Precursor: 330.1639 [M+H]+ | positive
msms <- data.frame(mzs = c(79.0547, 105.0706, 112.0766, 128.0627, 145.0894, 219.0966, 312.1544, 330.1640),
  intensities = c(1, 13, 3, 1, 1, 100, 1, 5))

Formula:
C18H23N3OS
Sum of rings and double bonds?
9
Can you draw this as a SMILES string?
Cc1ccc(Cc2sc(NC(=O)C3CCC(N)C3)nc2C)cc1
Which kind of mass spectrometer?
Bruker timsTOF Pro 2
Which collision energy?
stepped 20/40/60 eV
CCS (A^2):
185.4
